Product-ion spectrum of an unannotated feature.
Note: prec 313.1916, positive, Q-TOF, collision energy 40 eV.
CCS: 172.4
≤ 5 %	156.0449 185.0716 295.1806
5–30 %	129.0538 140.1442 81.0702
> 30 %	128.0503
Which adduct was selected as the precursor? [M+H]+. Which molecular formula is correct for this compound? C19H24N2O2. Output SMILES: CC(C)CC1(CO)CCCN1C(=O)c1nccc2ccccc12.
